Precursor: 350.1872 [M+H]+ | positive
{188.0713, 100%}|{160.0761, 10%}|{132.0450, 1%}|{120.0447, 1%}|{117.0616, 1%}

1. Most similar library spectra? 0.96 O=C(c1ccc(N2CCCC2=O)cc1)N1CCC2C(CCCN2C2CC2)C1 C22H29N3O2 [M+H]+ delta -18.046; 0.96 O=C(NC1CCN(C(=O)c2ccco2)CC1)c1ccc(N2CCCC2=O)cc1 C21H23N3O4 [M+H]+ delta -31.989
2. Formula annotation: C21H23N3O2
3. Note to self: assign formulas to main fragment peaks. 188.0713 C11H10NO2+; 160.0761 C10H10NO+
4. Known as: 1-{4-[4-(pyridin-2-yl)piperidine-1-carbonyl]phenyl}pyrrolidin-2-one
5. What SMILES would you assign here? O=C(c1ccc(N2CCCC2=O)cc1)N1CCC(c2ccccn2)CC1
6. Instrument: Bruker timsTOF Pro 2
7. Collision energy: 40 eV
8. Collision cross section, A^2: 189.1
